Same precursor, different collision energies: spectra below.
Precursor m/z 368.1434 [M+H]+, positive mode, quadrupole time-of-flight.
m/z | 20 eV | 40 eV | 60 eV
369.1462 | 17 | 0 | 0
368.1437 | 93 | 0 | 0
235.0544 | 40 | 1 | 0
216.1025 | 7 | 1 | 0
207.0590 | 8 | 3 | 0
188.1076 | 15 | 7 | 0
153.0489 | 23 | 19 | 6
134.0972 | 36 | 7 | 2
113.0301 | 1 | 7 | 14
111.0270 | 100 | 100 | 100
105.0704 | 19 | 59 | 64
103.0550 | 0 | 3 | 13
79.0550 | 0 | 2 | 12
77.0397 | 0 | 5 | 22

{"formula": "C20H21N3O2S", "smiles": "Cc1ccc(Cc2noc(C3CC(=O)N(CCc4ccccc4)C3)n2)s1"}
